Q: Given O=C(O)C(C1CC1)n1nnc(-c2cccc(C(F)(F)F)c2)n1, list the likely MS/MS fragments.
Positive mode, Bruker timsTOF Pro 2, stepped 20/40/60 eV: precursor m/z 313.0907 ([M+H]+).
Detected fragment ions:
| m/z | I | Ion |
| :-: | :-: | :-: |
| 71.050 | 6 | C4H7O+ |
| 81.034 | 6 |  |
| 99.044 | 40 | C5H7O2+ |
| 145.026 | 22 | C7H4F3+ |
| 158.034 | 8 |  |
| 172.037 | 100 |  |
| 173.035 | 12 |  |
| 187.048 | 5 |  |
| 215.054 | 82 | C8H6F3N4+ |
| 267.075 | 70 |  |
| 295.081 | 7 | C13H10F3N4O+ |
| 313.091 | 11 | C13H12F3N4O2+ |
Collision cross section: 170.8
